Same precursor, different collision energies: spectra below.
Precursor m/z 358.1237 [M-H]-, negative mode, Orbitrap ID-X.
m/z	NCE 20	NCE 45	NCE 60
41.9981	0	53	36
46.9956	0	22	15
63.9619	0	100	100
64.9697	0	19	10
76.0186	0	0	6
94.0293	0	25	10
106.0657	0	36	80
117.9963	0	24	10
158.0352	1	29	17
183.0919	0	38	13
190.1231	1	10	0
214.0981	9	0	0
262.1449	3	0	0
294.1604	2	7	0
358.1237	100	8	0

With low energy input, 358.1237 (C18H20N3O3S-) is the prominent product ion; with high energy input, 63.9619 (O2S-) is.
Top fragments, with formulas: 183.0919 C12H11N2-; 117.9963 C3H4NO2S-; 106.0657 C7H8N-; 64.9697 HO2S-; 63.9619 O2S-; 46.9956 CH3S-; 41.9981 CNO-
Proposed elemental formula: C18H21N3O3S
Identify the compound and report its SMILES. CN(c1ccccc1)c1ccc(C(=O)NC2CCS(=O)(=O)CC2)cn1
